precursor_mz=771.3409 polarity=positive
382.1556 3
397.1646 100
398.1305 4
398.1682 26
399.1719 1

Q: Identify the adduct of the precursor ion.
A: [2M+Na]+
Q: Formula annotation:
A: C19H23FN4O3
Q: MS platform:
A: Bruker timsTOF Pro 2
Q: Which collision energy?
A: 20 eV
Q: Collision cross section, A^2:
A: 265.8
